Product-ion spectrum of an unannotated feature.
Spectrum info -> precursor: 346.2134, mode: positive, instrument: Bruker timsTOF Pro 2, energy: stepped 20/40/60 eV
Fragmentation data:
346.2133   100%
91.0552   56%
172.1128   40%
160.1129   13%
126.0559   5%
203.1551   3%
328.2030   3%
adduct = [M+H]+
formula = C19H27N3O3
smiles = CNC(=O)C1(C(=O)N(C)CC2(O)CCN(Cc3ccccc3)C2)CC1
name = N1-[(1-benzyl-3-hydroxypyrrolidin-3-yl)methyl]-N'1,N1-dimethylcyclopropane-1,1-dicarboxamide
